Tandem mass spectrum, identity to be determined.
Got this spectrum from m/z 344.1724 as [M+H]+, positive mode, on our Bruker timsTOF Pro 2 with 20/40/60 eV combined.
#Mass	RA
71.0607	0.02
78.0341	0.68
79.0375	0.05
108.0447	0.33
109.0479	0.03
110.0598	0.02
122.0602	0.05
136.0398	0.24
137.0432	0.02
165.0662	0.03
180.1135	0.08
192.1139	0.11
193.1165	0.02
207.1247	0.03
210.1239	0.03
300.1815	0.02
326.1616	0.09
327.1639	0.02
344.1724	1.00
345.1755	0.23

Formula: C17H21N5O3
Smiles: COc1cccnc1C(=O)N1CCC(c2cc(O)nc(N(C)C)n2)C1
